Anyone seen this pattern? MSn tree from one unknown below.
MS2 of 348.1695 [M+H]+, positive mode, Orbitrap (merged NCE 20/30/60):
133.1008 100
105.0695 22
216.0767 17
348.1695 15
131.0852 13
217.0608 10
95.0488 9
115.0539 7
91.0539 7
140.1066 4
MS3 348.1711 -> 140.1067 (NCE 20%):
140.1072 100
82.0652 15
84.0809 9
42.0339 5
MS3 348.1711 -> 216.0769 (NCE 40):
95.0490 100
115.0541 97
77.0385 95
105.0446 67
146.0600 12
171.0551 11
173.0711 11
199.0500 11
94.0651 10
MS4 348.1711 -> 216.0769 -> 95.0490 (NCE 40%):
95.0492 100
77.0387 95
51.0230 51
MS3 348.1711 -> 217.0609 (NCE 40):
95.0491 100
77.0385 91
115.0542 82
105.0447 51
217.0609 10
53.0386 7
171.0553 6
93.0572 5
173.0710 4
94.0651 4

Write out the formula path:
C21H22N3O2+ -(C10H12)-> C11H10N3O2+
Formula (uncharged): C21H21N3O2. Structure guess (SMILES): Cc1cc(C)cc(C(C)NC(=O)c2ccc(=O)n(-c3ccccc3)n2)c1.
